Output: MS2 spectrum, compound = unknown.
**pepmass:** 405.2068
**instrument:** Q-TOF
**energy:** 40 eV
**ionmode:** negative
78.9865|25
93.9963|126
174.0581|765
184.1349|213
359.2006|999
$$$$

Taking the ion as [M+HCOO]-, the neutral mass is 405.2068 - 44.9982 = 360.2086 Da.
Formula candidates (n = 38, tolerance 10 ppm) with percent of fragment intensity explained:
C17H32N2O4S +0.9 ppm, 100%
C18H28N6S -2.8 ppm, 100%
C18H33FN2S2 +4.7 ppm, 100%
C17H33ClN4S -7.9 ppm, 100%
The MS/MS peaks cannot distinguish C17H32N2O4S from C18H28N6S. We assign C17H32N2O4S (+0.9 ppm error, RDBE 3).
Given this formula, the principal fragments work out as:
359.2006 C17H31N2O4S-, loss of formic acid from the adduct (CH2O2)
184.1349 C10H18NO2-, loss of C8H15NO4S
174.0581 C7H12NO2S-, loss of C11H21NO4
93.9963 CH4NO2S-, loss of C17H29NO4
Suggested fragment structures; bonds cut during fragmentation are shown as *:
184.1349 *NC(=O)C(C)(C)C1CCC(O)CC1
174.0581 *CC1CCN(S(C)(=O)=O)CC1
93.9963 *N(*)S(C)(=O)=O
What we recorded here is 2-(4-hydroxycyclohexyl)-N-[(1-methanesulfonylpiperidin-4-yl)methyl]-2-methylpropanamide, with formula C17H32N2O4S and SMILES CC(C)(C(=O)NCC1CCN(S(C)(=O)=O)CC1)C1CCC(O)CC1.
